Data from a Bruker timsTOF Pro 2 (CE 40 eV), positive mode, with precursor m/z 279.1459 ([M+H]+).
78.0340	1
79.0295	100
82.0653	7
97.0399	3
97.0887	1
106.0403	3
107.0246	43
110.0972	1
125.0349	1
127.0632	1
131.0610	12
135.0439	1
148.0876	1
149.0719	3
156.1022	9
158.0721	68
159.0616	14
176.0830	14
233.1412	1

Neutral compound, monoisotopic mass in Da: 278.1379. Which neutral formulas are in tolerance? C13H18N4O3 (+2.6 ppm), C13H26O2S2 (+4.3 ppm), C12H22O7 (+7.4 ppm); 13 CHNOPSFCl formulas within 10 ppm. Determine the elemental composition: C13H18N4O3. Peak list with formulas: 158.0721 C9H8N3+, 107.0246 C5H3N2O+, 79.0295 C4H3N2+. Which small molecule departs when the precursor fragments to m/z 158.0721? C4H11NO3. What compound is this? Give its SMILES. CCN(CC(=O)O)C1CC(NC(=O)c2cnccn2)C1.
